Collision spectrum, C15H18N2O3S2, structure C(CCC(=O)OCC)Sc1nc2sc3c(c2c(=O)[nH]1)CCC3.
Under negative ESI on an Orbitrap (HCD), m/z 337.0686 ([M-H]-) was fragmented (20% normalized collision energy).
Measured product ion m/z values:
> 30 %: 222.9996 [C9H7N2OS2-] / 337.0679 [C15H17N2O3S2-]
5–30 %: 155.0165 / 291.0261 [C13H11N2O2S2-]
≤ 5 %: 251.0311 [C11H11N2OS2-]
